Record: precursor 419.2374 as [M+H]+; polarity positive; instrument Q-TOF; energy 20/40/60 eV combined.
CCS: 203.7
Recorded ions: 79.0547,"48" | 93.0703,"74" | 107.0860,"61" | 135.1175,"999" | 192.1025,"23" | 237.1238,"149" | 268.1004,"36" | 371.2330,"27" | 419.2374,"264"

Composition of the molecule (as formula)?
C23H34N2O3S
Best-matching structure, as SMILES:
CSCCC(C(=O)NC12CC3CC(CC(C3)C1)C2)N1C(=O)C2CCCCC2C1=O
Name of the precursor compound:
N-(adamantan-1-yl)-2-(1,3-dioxo-octahydro-1H-isoindol-2-yl)-4-(methylsulfanyl)butanamide
